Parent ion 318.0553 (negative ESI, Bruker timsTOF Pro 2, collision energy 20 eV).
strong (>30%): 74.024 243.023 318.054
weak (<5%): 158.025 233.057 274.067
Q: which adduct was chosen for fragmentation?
[M-H]-
Losses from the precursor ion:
CO2 (carbon dioxide) to 274.067; C2H5NO2 (glycine) to 243.023
Which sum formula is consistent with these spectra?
C14H13N3O4S
Substance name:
2-{2-[4-(1,3-thiazole-4-amido)phenyl]acetamido}acetic acid
SMILES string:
O=C(O)CNC(=O)Cc1ccc(NC(=O)c2cscn2)cc1
